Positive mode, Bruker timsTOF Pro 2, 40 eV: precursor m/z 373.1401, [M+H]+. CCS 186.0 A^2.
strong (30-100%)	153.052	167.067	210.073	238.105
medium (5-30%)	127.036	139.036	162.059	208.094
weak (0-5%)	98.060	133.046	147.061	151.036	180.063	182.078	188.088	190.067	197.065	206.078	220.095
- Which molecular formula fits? C17H22F2N2O3S
- Output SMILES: O=S1(=O)CCN(CCNC(=O)C2(c3ccc(F)cc3F)CCC2)CC1
